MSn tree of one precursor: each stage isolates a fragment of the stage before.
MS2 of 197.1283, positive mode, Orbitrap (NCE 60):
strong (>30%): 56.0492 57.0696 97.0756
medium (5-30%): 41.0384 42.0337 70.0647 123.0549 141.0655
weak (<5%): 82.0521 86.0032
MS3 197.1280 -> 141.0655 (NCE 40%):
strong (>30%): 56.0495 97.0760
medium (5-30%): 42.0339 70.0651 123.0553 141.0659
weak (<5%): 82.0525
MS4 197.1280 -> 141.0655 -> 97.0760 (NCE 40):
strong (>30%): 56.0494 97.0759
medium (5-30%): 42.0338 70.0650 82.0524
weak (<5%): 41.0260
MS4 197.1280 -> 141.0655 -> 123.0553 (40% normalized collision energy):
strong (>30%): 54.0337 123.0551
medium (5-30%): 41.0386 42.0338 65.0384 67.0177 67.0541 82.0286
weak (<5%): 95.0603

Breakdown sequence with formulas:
C10H17N2O2+ -(C4H8)-> C6H9N2O2+ -(CO2)-> C5H9N2+
C10H17N2O2+ -(C4H8)-> C6H9N2O2+ -(H2O)-> C6H7N2O+
1. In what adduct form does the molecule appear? [M+H]+
2. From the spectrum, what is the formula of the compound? C10H16N2O2
3. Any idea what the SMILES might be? Cc1nn(C(C)(C)C)c(C)c1C(=O)O
